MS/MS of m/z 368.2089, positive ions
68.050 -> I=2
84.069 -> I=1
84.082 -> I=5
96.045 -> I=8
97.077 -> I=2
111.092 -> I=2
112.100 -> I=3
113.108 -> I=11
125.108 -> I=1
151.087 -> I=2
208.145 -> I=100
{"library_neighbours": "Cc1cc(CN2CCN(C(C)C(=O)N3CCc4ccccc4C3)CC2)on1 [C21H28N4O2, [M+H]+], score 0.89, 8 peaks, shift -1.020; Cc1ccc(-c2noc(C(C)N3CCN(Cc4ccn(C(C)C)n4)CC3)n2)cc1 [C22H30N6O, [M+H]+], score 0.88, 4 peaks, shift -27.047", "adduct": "[M+H]+", "neutral_mass": "367.2008", "candidate_formulas": "C20H25N5O2 (+2.2 ppm), C17H29N5O2S (-7.0 ppm), C13H30FN7S2 (+7.7 ppm); 34 CHNOPSFCl formulas within 10 ppm", "formula": "C20H25N5O2", "fragments": "208.145 C11H18N3O+; 113.108 C6H13N2+; 96.045 C5H6NO+; 84.082 C5H10N+", "smiles": "C1CN(Cc2cnoc2C)CCN1C(C)c1nc(-c2ccc(C)cc2)no1", "name": "1-[(5-methyl-1,2-oxazol-4-yl)methyl]-4-{1-[3-(4-methylphenyl)-1,2,4-oxadiazol-5-yl]ethyl}piperazine", "instrument": "Bruker timsTOF Pro 2", "collision_energy": "stepped 20/40/60 eV", "ccs": "189.8"}
